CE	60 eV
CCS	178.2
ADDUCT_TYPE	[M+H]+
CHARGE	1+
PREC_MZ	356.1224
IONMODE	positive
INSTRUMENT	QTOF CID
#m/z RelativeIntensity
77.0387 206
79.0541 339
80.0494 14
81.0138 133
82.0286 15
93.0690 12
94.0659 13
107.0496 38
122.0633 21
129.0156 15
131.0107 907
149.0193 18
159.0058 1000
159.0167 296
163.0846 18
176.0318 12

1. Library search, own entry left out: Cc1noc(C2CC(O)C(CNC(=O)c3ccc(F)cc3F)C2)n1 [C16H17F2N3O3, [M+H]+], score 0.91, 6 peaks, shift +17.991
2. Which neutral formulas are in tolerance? C11H19F6N3OS (-0.5 ppm), C16H16F3N3O3 (+2.1 ppm), C22H17N3S (+2.3 ppm), C11H23ClN5O4P (-7.0 ppm), C15H24ClF2NO2S (-9.3 ppm); 86 CHNOPSFCl formulas within 10 ppm
3. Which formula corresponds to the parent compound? C16H16F3N3O3
4. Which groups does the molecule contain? amide; alcohol; benzene ring; aryl fluoride
5. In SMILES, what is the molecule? Cc1noc(C2CC(O)C(CNC(=O)c3cc(F)c(F)c(F)c3)C2)n1
